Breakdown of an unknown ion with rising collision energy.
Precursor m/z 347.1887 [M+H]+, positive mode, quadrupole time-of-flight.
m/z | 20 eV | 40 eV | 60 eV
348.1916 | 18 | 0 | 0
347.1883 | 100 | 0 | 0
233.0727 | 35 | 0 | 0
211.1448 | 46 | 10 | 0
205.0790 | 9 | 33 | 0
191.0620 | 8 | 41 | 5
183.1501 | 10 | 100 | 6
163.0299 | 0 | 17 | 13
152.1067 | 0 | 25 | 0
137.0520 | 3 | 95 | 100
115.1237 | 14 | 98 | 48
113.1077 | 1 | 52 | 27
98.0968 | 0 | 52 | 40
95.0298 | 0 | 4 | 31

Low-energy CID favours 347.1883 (C18H24FN4O2+), whereas high-energy CID favours 137.0520 (C7H6FN2+).
Fragment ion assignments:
233.0727 C12H10FN2O2+; 205.0790 C11H10FN2O+; 191.0620 C10H8FN2O+; 183.1501 C10H19N2O+; 163.0299 C8H4FN2O+; 152.1067 C9H14NO+; 137.0520 C7H6FN2+; 115.1237 C6H15N2+
Elemental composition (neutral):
C18H23FN4O2
What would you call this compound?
1-(3,5-dimethylpiperazin-1-yl)-4-[3-(4-fluorophenyl)-1,2,4-oxadiazol-5-yl]butan-1-one
In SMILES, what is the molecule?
c1cc(-c2noc(CCCC(=O)N3CC(C)NC(C)C3)n2)ccc1F
